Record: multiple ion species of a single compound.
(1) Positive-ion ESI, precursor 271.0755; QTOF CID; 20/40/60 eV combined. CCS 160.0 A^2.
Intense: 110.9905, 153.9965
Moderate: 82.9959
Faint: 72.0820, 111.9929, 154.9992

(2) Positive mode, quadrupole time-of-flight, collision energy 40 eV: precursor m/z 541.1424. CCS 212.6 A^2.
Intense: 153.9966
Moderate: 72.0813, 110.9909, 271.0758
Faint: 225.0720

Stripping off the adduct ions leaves 270.0682 from 271.0755 as [M+H]+, 270.0676 from 541.1424 as [2M+H]+.
FORMULA: C11H14N2O4S
FRAGMENTS: from the [M+H]+ precursor, 153.9965 C6H4NO2S+, 110.9905 C5H3OS+, 82.9959 C4H3S+, 72.0820 C4H10N+
SMILES: CCCN(CC(=O)O)C(=O)c1ccc(C(N)=O)s1
NAME: 2-[1-(5-carbamoylthiophen-2-yl)-N-propylformamido]acetic acid
